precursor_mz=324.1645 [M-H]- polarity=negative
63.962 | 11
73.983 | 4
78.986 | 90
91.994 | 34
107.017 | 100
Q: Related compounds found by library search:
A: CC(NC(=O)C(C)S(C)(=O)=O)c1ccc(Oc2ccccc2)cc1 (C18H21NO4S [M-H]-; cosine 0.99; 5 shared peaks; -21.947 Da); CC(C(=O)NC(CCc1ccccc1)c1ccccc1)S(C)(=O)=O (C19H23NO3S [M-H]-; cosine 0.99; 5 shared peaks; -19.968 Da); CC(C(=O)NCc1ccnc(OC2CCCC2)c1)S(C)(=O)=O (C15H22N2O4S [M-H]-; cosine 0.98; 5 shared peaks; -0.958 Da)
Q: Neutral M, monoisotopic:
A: 325.1712
Q: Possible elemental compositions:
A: C17H27NO3S (+1.9 ppm), C12H22F3N5O2 (-2.4 ppm), C15H29F2NS2 (+2.5 ppm); 26 CHNOPSFCl formulas within 10 ppm
Q: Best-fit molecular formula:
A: C17H27NO3S
Q: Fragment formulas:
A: 107.017 C3H7O2S-, 91.994 C2H4O2S-, 78.986 CH3O2S-, 73.983 C2H2OS-, 63.962 O2S-
Q: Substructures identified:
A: amide, sulfone, benzene ring
Q: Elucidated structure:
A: CC(C)c1ccc(C(NC(=O)C(C)S(C)(=O)=O)C(C)C)cc1
Q: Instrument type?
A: Bruker timsTOF Pro 2
Q: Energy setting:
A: 40 eV
Q: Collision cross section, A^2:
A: 183.5
